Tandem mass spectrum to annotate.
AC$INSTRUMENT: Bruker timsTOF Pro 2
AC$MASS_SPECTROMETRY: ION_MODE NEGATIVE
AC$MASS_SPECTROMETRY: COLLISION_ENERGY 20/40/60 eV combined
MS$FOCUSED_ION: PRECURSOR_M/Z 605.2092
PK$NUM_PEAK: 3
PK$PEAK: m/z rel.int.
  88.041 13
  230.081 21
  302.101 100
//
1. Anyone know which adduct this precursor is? [2M-H]-
2. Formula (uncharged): C14H16F3NO3
3. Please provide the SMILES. CC(CC(=O)NCCC(=O)O)c1ccc(C(F)(F)F)cc1
